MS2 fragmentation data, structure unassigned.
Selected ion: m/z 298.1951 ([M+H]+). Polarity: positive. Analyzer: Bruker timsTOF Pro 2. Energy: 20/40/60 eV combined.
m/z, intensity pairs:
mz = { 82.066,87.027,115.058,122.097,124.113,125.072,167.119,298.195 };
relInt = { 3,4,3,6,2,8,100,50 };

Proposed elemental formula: C15H27N3OS. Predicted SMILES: CC1(C)CN(C(=O)NCC2CCN(C3CC3)C2)CCS1.
